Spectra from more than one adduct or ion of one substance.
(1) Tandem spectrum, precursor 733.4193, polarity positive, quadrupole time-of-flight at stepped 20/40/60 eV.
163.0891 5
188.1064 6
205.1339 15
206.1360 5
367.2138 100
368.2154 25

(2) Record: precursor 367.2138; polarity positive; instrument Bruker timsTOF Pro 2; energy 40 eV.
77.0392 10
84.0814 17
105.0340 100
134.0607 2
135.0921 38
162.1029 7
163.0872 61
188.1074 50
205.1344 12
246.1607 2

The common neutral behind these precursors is 366.2060 from 733.4193 as [2M+H]+; 366.2065 from 367.2138 as [M+H]+.
formula: C21H26N4O2
fragments: from the [M+H]+ precursor, 188.1074 C12H14NO+; 163.0872 C9H11N2O+; 135.0921 C8H11N2+; 105.0340 C7H5O+; 84.0814 C5H10N+
smiles: O=C(Cc1n[nH]c2c1CCCC2)NC1CCCN(C(=O)c2ccccc2)C1
name: N-(1-benzoylpiperidin-3-yl)-2-(4,5,6,7-tetrahydro-1H-indazol-3-yl)acetamide
